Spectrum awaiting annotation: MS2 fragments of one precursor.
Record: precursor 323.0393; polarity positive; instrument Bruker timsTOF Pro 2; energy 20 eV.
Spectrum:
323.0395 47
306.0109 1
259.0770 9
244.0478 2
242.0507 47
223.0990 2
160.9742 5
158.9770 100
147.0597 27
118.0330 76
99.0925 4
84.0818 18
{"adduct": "[M+H]+", "formula": "C12H16Cl2N2O2S", "groups": "primary amine; sulfonamide; benzene ring; pyrrolidine; aryl chloride", "smiles": "NCC1CCCN1S(=O)(=O)Cc1ccc(Cl)c(Cl)c1"}
